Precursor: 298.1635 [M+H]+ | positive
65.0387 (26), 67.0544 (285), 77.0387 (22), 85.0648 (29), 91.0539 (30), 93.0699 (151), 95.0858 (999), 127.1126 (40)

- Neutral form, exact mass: 297.1552
- Candidate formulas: C13H22F3NO3 (+3.5 ppm), C11H19F4N5 (-4.8 ppm), C16H27NS2 (-7.6 ppm), C10H23N3O7 (+8.8 ppm); 18 CHNOPSFCl formulas within 10 ppm
- Proposed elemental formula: C13H22F3NO3
- Annotated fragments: 127.1126 C8H15O+, 95.0858 C7H11+, 93.0699 C7H9+, 67.0544 C5H7+
- Anyone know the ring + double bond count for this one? 2
- SMILES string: C1(NC(=O)CCOCC(F)(F)F)CC(C)(OC)C1(C)C
- Which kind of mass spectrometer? Bruker timsTOF Pro 2
- Energy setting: 40 eV
- Collision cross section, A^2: 168.5
